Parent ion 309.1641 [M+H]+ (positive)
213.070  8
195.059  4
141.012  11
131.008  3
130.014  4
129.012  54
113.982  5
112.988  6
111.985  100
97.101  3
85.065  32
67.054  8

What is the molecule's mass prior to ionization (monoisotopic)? 308.1558. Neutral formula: C16H24N2O2S. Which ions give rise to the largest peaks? 129.012 C4H5N2OS+; 111.985 C4H2NOS+; 85.065 C5H9O+. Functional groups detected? amide; thiazole. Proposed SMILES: C1COC(CN(C(=O)c2cscn2)C2CCC(C)CC2)C1. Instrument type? Bruker timsTOF Pro 2. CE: 40 eV. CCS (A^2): 172.0.
